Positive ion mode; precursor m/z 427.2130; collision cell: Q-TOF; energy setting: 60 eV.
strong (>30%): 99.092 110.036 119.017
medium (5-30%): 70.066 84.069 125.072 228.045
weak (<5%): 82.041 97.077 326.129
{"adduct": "[M+H]+", "neutral_mass": "426.2049", "precursor_ion": "C18H31N6O4S+", "fragments": "119.017 C4H7O2S+, 110.036 C4H4N3O+, 99.092 C5H11N2+", "formula": "C18H30N6O4S", "rdbe": "7", "groups": "amide; tertiary amine; urea; piperazine; pyrazole", "smiles": "CCN(CC)C(=O)CN1CCN(C(=O)Nc2ccnn2C2CCS(=O)(=O)C2)CC1"}
